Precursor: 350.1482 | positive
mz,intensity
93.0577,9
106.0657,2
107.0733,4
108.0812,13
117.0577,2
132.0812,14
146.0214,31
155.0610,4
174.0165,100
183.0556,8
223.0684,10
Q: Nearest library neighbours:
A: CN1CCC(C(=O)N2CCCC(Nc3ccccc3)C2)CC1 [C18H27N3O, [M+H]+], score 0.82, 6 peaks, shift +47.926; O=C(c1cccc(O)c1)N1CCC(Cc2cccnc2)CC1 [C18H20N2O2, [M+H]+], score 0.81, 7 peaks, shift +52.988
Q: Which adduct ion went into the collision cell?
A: [M+H]+
Q: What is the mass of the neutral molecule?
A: 349.1402
Q: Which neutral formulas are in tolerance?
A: C18H18F3N3O (+2.1 ppm), C10H17F2N9O3 (-3.8 ppm), C13H24F4NO3P (-5.9 ppm), C14H27Cl2F2NO2 (+6.4 ppm); 61 CHNOPSFCl formulas within 10 ppm
Q: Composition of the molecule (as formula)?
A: C18H18F3N3O
Q: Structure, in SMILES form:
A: CN(c1ccccc1)C1CCN(C(=O)c2cccnc2C(F)(F)F)C1
Q: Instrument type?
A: Bruker timsTOF Pro 2
Q: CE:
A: 40 eV
Q: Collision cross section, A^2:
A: 171.8
